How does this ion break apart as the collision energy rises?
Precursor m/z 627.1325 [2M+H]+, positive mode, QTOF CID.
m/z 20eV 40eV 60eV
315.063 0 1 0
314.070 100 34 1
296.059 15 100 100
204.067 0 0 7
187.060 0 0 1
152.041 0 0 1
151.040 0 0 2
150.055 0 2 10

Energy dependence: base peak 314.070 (C13H16NO6S+) at low CE -> 296.059 (C13H14NO5S+) at high CE.
1. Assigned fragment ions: 314.070 C13H16NO6S+; 296.059 C13H14NO5S+
2. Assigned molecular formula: C13H15NO6S
3. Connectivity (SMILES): COc1cc(NC(=O)C2CCCS2(=O)=O)ccc1C(=O)O
4. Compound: 4-(1,1-dioxo-1lambda6-thiolane-2-amido)-2-methoxybenzoic acid
